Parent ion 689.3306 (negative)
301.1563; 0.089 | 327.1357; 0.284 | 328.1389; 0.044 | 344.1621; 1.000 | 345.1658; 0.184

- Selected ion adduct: [2M-H]-
- Based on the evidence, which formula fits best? C18H23N3O4
- Which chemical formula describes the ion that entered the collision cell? C36H45N6O8-
- Best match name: 1-{4-[(carbamoylamino)methyl]benzoyl}-octahydro-1H-indole-2-carboxylic acid
- What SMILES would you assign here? NC(=O)NCc1ccc(C(=O)N2C(C(=O)O)CC3CCCCC32)cc1
- MS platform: Bruker timsTOF Pro 2
- Which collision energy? 40 eV
- CCS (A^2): 255.2
